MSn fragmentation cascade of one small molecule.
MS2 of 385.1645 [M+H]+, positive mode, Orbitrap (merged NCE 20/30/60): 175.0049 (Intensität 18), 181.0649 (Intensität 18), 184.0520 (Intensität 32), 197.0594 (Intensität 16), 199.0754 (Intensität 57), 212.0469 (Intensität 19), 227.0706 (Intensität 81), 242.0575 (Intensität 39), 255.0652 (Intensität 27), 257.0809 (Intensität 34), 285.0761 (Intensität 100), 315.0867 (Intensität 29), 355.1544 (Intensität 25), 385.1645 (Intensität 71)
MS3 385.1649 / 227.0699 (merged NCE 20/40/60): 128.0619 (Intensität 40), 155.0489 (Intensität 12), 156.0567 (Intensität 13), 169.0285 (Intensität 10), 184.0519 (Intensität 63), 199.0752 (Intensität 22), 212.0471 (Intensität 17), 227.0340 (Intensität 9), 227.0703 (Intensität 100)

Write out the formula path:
C22H25O6+, minus C8H14O3 gives C14H11O3+
1. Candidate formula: C22H24O6
2. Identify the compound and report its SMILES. COc1c2c(cc3c1-c1c(cc4c(c1OC)OCO4)CC(C)C(C)C3)OCO2
3. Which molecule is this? Schizandrin C
